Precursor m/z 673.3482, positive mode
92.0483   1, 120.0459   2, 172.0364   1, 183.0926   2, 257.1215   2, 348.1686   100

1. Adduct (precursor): [2M+Na]+
2. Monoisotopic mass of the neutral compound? 325.1790
3. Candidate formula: C19H23N3O2
4. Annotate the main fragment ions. 348.1686 C19H23N3NaO2+
5. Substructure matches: amide, methoxy, tertiary amine, benzene ring, pyridine, pyrrolidine
6. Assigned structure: COc1ccc(C)cc1NC(=O)C1CCCN1Cc1ccccn1
7. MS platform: Bruker timsTOF Pro 2
8. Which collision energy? 60 eV
9. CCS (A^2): 255.3
